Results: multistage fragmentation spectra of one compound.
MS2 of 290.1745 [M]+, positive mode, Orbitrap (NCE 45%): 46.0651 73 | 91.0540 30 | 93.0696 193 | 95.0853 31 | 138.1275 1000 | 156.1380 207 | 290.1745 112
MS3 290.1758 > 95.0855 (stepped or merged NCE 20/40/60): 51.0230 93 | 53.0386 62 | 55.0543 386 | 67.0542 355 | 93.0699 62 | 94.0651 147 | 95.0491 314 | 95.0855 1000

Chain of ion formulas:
C17H24NO3+ -(C10H13NO3)-> C7H11+
{"formula": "C17H24NO3+", "class": "Alkaloids and derivatives > Tropane alkaloids", "smiles": "C[N+]1(C)C2CCC1CC(OC(=O)C(O)c1ccccc1)C2", "name": "Methylhomatropine"}
